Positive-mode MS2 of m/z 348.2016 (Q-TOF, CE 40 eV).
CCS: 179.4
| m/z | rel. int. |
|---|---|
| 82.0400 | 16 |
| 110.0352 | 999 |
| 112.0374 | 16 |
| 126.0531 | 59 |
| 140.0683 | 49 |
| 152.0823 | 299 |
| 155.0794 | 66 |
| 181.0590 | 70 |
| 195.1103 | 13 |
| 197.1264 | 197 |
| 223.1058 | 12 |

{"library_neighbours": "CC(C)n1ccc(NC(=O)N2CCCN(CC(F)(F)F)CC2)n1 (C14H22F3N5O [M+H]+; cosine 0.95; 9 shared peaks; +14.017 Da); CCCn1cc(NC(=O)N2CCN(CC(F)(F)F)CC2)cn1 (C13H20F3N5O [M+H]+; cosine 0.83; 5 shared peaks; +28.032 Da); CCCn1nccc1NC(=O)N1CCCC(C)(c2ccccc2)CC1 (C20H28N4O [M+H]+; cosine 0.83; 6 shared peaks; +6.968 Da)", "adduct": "[M+H]+", "candidate_formulas": "C16H29NO7 (-0.2 ppm), C14H29ClF3N3O (-2.3 ppm), C15H24F3N5O (+3.0 ppm), C18H23F2N5 (+6.3 ppm), C14H26FN5O4 (-7.4 ppm); 24 CHNOPSFCl formulas within 10 ppm", "formula": "C15H24F3N5O", "fragments": "197.1264 C8H16F3N2+; 152.0823 C7H10N3O+; 110.0352 C4H4N3O+", "groups": "tertiary amine; urea; pyrazole; trifluoromethyl", "name": "6-methyl-N-[1-(propan-2-yl)-1H-pyrazol-4-yl]-4-(2,2,2-trifluoroethyl)-1,4-diazepane-1-carboxamide", "smiles": "FC(F)(F)CN1CCN(C(=O)Nc2cnn(C(C)C)c2)CC(C)C1"}
